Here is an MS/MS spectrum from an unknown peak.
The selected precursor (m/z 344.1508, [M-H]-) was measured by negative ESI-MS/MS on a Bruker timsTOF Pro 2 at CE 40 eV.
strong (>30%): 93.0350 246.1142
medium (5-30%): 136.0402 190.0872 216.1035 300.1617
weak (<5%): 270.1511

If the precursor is [M-H]-, then M = 344.1508 + 1.0073 = 345.1581 Da.
Note: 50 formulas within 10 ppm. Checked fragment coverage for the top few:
C12H23N7O3S -0.7 ppm, 100%
C19H23NO5 +1.3 ppm, 100%
C13H24N5O4P +4.3 ppm, 100%
Result: C19H23NO5 (+1.3 ppm, RDBE 9). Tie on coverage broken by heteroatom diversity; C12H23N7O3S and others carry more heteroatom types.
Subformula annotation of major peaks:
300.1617 C18H22NO3-, loss of carbon dioxide (CO2)
246.1142 C14H16NO3-, loss of C5H6O2
216.1035 C13H14NO2-, loss of C6H8O3
190.0872 C11H12NO2-, loss of C8H10O3
136.0402 C7H6NO2-, loss of C12H16O3
93.0350 C6H5O-, loss of C13H17NO4
Each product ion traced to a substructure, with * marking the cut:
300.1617 *C12CCOCC1CN(C(=O)c1ccccc1OCC1CC1)C2
246.1142 *Oc1ccccc1C(=O)N1CC2COCCC2(*)C1
216.1035 *CN(C*)C(=O)c1ccccc1OCC1CC1
190.0872 *N(*)C(=O)c1ccccc1OCC1CC1
Which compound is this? (3aS,7aS)-2-[2-(cyclopropylmethoxy)benzoyl]-octahydropyrano[3,4-c]pyrrole-7a-carboxylic acid, C19H23NO5, SMILES O=C(c1ccccc1OCC1CC1)N1CC2COCCC2(C(=O)O)C1.
